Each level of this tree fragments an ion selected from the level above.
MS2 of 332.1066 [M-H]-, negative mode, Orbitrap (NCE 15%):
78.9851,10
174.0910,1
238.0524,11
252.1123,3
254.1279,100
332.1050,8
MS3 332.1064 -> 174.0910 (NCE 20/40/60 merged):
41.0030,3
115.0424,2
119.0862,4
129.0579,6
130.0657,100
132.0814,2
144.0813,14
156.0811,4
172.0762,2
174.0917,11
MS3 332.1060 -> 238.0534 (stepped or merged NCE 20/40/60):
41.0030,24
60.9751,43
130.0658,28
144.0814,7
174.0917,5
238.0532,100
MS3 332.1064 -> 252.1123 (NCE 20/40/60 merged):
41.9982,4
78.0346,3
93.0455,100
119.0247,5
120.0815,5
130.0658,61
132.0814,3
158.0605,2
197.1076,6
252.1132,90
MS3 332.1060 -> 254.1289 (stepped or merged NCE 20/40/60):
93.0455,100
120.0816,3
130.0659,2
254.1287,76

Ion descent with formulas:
C16H18N3O3S- -(C5H6N2)-> C11H12NO3S-
C16H18N3O3S- -(CH4O2S)-> C15H14N3O-
C16H18N3O3S- -(CH2O2S)-> C15H16N3O-
- What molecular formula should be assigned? C16H19N3O3S
- What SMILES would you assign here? C(=O)(CN(c1cc(C)ccc1C)S(C)(=O)=O)Nc1cccnc1
- Exam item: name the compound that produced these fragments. 2-[2,5-dimethyl(methylsulfonyl)anilino]-N-(3-pyridinyl)acetamide
